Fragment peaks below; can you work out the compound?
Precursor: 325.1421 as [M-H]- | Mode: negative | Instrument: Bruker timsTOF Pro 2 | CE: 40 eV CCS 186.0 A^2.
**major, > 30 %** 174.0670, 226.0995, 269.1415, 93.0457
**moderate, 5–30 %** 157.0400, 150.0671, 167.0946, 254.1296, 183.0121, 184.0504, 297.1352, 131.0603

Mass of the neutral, [M-H]- basis: 325.1421 + 1.0073 = 326.1494 Da
Mass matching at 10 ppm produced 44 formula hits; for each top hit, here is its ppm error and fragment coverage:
C8H20ClFN10O -0.1 ppm, 83%
C16H18N6O2 +0.8 ppm, 97%
C13H19FN6O3 -2.7 ppm, 95%
C14H23N4O3P -4.3 ppm, 81%
C14H17F3N6 +8.3 ppm, 85%
Record: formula C16H18N6O2; mass accuracy +0.8 ppm; RDBE 11; chosen by fragment support.
How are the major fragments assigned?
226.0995 C13H12N3O-, loss of C3H5N3O
184.0504 C10H6N3O-, loss of C6H11N3O
174.0670 C9H8N3O-, loss of C7H9N3O
167.0946 C7H11N4O-, loss of C9H6N2O
157.0400 C9H5N2O-, loss of C7H12N4O
150.0671 C7H8N3O-, loss of C9H9N3O
131.0603 C8H7N2-, loss of C8H10N4O2
The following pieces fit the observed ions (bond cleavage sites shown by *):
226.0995 *CCCCN(*)Cc1cc(=O)n2ccccc2n1
184.0504 *CN(*)Cc1cc(=O)n2ccccc2n1
174.0670 *N(*)Cc1cc(=O)n2ccccc2n1
167.0946 *N1CCCCC1c1nc(=O)[nH][nH]1
So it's O=c1nc(C2CCCCN2Cc2cc(=O)n3ccccc3n2)[nH][nH]1, which fits C16H18N6O2.
